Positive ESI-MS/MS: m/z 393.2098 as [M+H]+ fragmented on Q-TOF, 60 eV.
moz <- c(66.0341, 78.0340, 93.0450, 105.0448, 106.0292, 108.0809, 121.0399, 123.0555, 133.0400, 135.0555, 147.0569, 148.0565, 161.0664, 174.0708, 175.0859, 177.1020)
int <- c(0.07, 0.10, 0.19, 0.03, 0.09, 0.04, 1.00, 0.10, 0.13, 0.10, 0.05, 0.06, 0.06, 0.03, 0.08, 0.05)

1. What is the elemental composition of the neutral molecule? C23H25FN4O
2. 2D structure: O=C(c1ccc(NCC2CC2)nc1)N1CCC(c2c[nH]c3cc(F)ccc23)CC1
